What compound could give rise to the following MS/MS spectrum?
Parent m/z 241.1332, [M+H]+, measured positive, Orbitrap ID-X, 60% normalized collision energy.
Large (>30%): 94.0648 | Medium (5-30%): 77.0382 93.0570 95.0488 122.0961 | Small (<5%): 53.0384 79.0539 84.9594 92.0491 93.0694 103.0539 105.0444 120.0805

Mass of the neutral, [M+H]+ basis: 241.1332 - 1.0073 = 240.1259 Da
A 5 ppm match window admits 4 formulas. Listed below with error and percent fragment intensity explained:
C7H20N4O3S +1.3 ppm, 0%
C15H16N2O -1.4 ppm, 97%
C7H18ClFN6 -2.6 ppm, 17%
C10H16F4N2 +4.0 ppm, 1%
Fragments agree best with C15H16N2O, which has 9 rings plus double bonds and a -1.4 ppm error.
Top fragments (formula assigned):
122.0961 C8H12N+, loss of C7H5NO
120.0805 C8H10N+, loss of C7H7NO
105.0444 C6H5N2+, loss of C9H12O
94.0648 C6H8N+, loss of C9H9NO
93.0570 C6H7N+, loss of C9H10NO
92.0491 C6H6N+, loss of C9H11NO
77.0382 C6H5+, loss of C9H12N2O; phenyl
Fragment-to-structure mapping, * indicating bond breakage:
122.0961 *Nc1ccc(CC)cc1
120.0805 *Nc1ccc(CC)cc1
94.0648 *Nc1ccccc1
93.0570 *Nc1ccccc1
So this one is INH14, C15H16N2O, with SMILES CCc1ccc(NC(=O)Nc2ccccc2)cc1.
Predicted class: Benzene and substituted derivatives / N-phenylureas
